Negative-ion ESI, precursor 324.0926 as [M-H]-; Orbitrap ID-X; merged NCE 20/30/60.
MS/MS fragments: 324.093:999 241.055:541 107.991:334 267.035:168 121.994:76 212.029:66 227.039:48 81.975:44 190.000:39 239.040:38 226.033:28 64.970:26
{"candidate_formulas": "C10H14F3N5O4 (+0.3 ppm), C17H21Cl2NO (-0.4 ppm), C16H15N5OS (+0.4 ppm); 28 CHNOPSFCl formulas within 5 ppm", "formula": "C16H15N5OS", "fragments": "267.035 C13H7N4OS-; 241.055 C12H9N4S-; 239.040 C12H7N4S-; 227.039 C11H7N4S-; 212.029 C11H6N3S-", "groups": "amide, pyridine, thiophene, pyrimidine", "smiles": "O=C(CNc1nc(-c2ccccn2)nc2sccc12)NC1CC1"}
